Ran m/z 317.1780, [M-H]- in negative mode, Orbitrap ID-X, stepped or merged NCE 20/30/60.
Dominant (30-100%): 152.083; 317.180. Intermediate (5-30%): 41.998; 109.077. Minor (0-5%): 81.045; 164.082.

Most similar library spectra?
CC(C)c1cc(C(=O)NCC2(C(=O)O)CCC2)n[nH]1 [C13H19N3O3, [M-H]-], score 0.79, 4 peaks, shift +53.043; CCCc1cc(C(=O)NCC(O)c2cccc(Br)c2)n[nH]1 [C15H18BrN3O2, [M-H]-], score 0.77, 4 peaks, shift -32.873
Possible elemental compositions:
C17H23FN4O (-1.0 ppm), C9H25ClF2N8 (-1.9 ppm), C19H27ClN2 (-3.1 ppm), C14H24F2N4O2 (-4.6 ppm); 11 CHNOPSFCl formulas within 5 ppm
What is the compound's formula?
C17H23FN4O
State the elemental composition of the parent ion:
C17H22FN4O-
What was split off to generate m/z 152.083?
C10H12FN
Title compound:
N-[2-(dimethylamino)-2-(3-fluorophenyl)ethyl]-3-propyl-1H-pyrazole-5-carboxamide
Report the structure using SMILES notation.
CCCc1cc(C(=O)NCC(c2cccc(F)c2)N(C)C)n[nH]1
